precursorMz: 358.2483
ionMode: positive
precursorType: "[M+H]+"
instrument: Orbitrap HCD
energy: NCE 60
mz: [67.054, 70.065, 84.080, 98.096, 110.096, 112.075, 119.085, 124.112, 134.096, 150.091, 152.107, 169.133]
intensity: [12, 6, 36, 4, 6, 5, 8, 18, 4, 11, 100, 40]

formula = C21H31N3O2
smiles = C1(=O)CC(C2CCCCN2C(=O)NC(C)Cc2cc(C)cc(C)c2)CN1
